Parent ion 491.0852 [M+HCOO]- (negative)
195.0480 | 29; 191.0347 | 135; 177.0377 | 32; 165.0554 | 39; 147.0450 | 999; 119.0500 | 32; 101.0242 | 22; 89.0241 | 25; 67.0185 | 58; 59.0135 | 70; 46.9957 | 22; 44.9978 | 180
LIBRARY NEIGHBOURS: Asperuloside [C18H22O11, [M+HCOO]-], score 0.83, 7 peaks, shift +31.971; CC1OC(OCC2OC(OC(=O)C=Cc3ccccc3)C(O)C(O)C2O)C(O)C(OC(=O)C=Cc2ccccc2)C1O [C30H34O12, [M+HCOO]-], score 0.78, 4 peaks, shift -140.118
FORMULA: C18H22O11S
FRAGMENTS: 191.0347 C10H7O4-; 147.0450 C9H7O2-; 44.9978 CHO2-
CLASS: Organooxygen compounds / Carbohydrates and carbohydrate conjugates
NP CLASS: Terpenoids; Monoterpenoids; Iridoids monoterpenoids
SMILES: CSC(=O)OCC1=CC2OC(=O)C3=COC(OC4OC(CO)C(O)C(O)C4O)C1C32
NAME: Paederoside
MAIN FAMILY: Rubiaceae
INSTRUMENT: Orbitrap ID-X
COLLISION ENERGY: NCE 30%
